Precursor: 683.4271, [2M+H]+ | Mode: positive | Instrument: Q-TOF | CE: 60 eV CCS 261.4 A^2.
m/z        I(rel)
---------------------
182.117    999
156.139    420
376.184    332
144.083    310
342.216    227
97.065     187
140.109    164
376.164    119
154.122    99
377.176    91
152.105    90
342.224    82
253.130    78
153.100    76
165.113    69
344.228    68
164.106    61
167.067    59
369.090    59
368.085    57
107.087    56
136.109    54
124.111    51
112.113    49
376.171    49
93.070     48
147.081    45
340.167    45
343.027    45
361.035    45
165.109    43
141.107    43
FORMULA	C20H27N3O2
GROUPS	urea, benzene ring, indole, piperidine
SMILES	c12cc[nH]c1ccc(CCNC(=O)N1CCCC3(CCOCC3)C1)c2
